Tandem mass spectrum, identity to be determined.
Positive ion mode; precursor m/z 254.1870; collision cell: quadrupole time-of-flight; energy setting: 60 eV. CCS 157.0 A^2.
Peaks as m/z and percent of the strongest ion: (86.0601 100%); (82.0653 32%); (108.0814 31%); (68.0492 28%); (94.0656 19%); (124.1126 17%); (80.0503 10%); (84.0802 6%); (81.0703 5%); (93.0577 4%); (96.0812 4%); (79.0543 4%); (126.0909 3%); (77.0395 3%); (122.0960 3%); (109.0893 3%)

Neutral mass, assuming [M+H]+: 254.1870 - 1.0073 = 253.1797 Da.
With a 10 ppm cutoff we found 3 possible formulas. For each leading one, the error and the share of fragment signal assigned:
C10H24FN3O3 -1.8 ppm, 1%
C13H23N3O2 +2.8 ppm, 100%
C8H24ClN7 +6.1 ppm, 0%
C13H23N3O2 (+2.8 ppm, RDBE 4) gives the best fit to the product ions.
Main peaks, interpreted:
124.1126 C8H14N+, loss of C5H10N2O2
108.0814 C7H10N+, loss of C6H14N2O2
94.0656 C6H8N+, loss of C7H16N2O2
86.0601 C4H8NO+, loss of C9H16N2O
82.0653 C5H8N+, loss of C8H16N2O2
80.0503 C5H6N+, loss of C8H18N2O2
68.0492 C4H6N+, loss of C9H18N2O2
It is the C13H23N3O2 compound drawn as CC1CC(NC(=O)C2CC(O)CN2)CN1C1CC1.
